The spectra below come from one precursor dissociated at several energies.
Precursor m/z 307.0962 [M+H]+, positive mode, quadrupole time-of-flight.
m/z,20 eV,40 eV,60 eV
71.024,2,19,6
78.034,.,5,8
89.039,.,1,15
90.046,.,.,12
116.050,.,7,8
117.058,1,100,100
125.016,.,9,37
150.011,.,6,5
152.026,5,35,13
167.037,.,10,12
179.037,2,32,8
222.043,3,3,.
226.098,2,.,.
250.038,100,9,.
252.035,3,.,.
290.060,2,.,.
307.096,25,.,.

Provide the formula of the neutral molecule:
C14H15ClN4O2
Structure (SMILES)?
Cc1cc(Cl)ccc1-n1cnc(=O)n1CC(=O)NC1CC1
